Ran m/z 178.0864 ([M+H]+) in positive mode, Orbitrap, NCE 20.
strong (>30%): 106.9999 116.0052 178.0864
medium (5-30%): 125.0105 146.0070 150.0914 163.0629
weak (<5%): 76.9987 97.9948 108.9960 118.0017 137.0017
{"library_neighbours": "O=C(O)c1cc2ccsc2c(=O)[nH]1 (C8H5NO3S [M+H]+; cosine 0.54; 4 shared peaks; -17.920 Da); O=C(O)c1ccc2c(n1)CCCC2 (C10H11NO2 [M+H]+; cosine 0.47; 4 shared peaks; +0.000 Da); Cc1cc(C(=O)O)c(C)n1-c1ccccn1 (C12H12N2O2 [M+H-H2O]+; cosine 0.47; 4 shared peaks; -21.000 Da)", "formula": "C10H11NO2", "smiles": "CN1CCc2ccc(C(=O)O)cc21"}
